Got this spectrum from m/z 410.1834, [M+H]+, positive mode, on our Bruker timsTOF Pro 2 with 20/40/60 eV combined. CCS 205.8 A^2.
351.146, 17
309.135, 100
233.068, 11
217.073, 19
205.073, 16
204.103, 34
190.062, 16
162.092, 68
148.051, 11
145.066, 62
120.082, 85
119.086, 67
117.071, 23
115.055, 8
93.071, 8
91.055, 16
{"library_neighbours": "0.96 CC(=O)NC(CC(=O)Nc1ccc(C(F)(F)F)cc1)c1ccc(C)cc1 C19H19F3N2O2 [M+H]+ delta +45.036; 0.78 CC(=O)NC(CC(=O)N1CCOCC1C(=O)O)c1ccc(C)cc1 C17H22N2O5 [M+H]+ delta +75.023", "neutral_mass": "409.1750", "formula": "C21H23N5O4", "fragments": "309.135 C17H17N4O2+, 217.073 C10H9N4O2+, 204.103 C12H14NO2+, 162.092 C10H12NO+, 145.066 C10H9O+, 120.082 C8H10N+, 119.086 C9H11+, 117.071 C9H9+", "rdbe": "13", "smiles": "CC(=O)NC(CC(=O)Nc1cnc2c(c1)c(=O)n(C)c(=O)n2C)c1ccc(C)cc1"}
